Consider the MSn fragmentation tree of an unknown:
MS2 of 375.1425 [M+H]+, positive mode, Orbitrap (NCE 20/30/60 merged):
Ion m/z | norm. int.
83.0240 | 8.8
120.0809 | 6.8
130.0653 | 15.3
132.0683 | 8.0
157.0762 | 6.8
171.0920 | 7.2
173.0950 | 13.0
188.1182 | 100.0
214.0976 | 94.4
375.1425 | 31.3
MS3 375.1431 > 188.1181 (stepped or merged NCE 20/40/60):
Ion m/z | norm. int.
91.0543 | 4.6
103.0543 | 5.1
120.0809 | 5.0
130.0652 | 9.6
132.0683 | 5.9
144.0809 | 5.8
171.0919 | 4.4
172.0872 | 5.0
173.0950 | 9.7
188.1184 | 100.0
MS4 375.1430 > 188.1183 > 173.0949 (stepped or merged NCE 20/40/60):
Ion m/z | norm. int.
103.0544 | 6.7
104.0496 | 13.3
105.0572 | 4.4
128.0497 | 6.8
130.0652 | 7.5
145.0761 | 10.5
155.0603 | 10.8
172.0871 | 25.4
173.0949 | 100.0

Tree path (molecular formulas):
C19H18F3N4O+ -(C8H4F3NO)-> C11H14N3+ -(CH3)-> C10H11N3+
{"formula": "C19H17F3N4O", "smiles": "Cc1nn(C)c(NC(=O)NCc2cc(F)c(F)c(F)c2)c1-c1ccccc1"}
